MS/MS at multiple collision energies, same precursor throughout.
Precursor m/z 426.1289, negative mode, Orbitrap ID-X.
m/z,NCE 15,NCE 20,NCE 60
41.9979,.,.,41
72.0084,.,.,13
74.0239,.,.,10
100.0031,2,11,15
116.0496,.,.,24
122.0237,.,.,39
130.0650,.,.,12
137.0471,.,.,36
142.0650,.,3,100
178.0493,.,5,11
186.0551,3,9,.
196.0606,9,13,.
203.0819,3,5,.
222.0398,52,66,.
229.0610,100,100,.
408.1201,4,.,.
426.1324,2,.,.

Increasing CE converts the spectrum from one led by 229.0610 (C12H9N2O3-) to one led by 142.0650 (C10H8N-).
adduct: [M-H]-
fragments: 229.0610 C12H9N2O3-; 222.0398 C10H8NO5-; 196.0606 C9H10NO4-; 178.0493 C9H8NO3-; 142.0650 C10H8N-; 137.0471 C7H7NO2-; 130.0650 C9H8N-; 116.0496 C8H6N-
formula: C21H21N3O7
smiles: COc1cc(NC(=O)NC(Cc2c[nH]c3ccccc23)C(=O)O)c(C(=O)O)cc1OC
